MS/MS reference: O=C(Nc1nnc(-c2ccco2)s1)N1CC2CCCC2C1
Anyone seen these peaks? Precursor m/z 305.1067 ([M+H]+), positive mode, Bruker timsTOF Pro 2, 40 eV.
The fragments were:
strong (>30%): 95.086 [C7H11+] 194.003 [C7H4N3O2S+]
medium (5-30%): 93.071 [C7H9+] 112.113 [C7H14N+] 138.093 [C8H12NO+] 166.008 [C6H4N3OS+]
weak (<5%): 81.071 [C6H9+] 98.007 110.097 [C7H12N+]
Ion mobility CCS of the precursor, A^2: 171.2
